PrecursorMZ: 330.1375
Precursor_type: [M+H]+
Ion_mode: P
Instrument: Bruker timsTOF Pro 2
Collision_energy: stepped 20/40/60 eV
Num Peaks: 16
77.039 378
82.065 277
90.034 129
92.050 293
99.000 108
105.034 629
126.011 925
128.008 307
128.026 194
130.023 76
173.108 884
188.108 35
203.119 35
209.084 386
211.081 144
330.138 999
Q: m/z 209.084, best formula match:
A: C11H14ClN2+
Q: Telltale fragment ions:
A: 105.034 = benzoyl; 77.039 = phenyl
Q: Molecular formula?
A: C18H20ClN3O
Q: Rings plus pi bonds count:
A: 10
Q: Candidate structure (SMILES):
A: O=C(NC1CCN(Cc2cnccc2Cl)CC1)c1ccccc1
